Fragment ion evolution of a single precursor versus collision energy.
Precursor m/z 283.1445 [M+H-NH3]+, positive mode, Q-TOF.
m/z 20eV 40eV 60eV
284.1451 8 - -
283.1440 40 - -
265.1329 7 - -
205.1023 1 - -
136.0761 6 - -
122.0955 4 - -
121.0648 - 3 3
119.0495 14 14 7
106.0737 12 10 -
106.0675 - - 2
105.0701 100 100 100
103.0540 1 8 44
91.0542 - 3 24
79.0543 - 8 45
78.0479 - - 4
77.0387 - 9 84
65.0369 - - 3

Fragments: 119.0495 C8H7O+; 105.0701 C8H9+; 103.0540 C8H7+; 91.0542 C7H7+; 79.0543 C6H7+; 77.0387 C6H5+
Formula: C17H21N3O2
Smiles: Cc1cnc(C(=O)NCc2cccc(COC(C)C)c2)cn1
Name: 5-methyl-N-({3-[(propan-2-yloxy)methyl]phenyl}methyl)pyrazine-2-carboxamide
